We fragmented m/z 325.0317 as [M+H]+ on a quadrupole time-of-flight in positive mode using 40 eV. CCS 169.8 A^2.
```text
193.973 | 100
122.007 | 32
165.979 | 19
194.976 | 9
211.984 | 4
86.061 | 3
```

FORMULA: C13H12N2O4S2
GROUPS: carboxylic acid; amide; morpholine; thiophene; thiazole
SMILES: O=C(O)C1COCCN1C(=O)c1csc(-c2cccs2)n1
